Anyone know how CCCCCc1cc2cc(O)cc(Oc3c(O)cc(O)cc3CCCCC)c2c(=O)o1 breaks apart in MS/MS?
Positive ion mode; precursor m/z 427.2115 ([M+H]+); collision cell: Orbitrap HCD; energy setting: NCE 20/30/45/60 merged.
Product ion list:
<mz>427.212 150.031 192.042 248.105 357.133 249.112 215.071 123.044 95.085 230.094 163.039 261.112 339.123 81.070 212.084 67.054</mz>
<I>100.0 53.6 23.7 17.9 15.4 12.0 8.1 8.0 6.7 6.6 6.6 6.5 5.3 5.1 4.5 4.3</I>
<ion>"C25H31O6+" "C8H6O3+" "C10H8O4+" "C14H16O4+" "C20H21O6+" "C14H17O4+" "C13H11O3+" "C7H7O2+" "C7H11+" "C14H14O3+" "C9H7O3+" "" "C20H19O5+" "C6H9+" "C14H12O2+" "C5H7+"</ion>
